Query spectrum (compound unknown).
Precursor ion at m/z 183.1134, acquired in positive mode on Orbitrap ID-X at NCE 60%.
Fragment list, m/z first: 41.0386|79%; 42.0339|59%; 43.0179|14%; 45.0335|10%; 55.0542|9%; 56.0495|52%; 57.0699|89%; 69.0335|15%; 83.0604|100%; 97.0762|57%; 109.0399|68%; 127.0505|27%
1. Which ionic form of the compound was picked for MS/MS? [M+H]+
2. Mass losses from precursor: C4H8 (butene) to 127.0505
3. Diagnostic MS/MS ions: 57.0699 = butyl cation
4. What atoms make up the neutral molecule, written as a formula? C9H14N2O2
5. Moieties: carboxylic acid, pyrazole
6. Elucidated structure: Cc1c(C(=O)O)cnn1CC(C)C
